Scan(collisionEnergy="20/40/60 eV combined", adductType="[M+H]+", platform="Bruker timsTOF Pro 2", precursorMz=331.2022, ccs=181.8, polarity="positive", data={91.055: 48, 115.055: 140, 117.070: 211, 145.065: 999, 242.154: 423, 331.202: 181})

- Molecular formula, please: C19H26N2O3
- Candidate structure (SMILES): C(=O)(c1ccc2c(c1)CCC2)N1CCCC(N(C)CC(=O)O)CC1
